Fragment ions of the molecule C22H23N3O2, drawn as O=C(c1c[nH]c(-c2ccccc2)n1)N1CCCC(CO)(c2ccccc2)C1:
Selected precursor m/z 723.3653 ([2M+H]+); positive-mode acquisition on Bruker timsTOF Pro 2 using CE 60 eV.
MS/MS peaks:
Mz 91.054 Int 5.9 "C7H7+", Mz 157.104 Int 4.3, Mz 171.056 Int 54.3 "C10H7N2O+", Mz 172.054 Int 7.0, Mz 174.128 Int 85.3 "C12H16N+", Mz 188.084 Int 9.4, Mz 190.068 Int 7.1, Mz 192.139 Int 29.2 "C12H18NO+", Mz 344.175 Int 15.9 "C22H22N3O+", Mz 362.186 Int 100.0 "C22H24N3O2+"
CCS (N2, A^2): 268.3
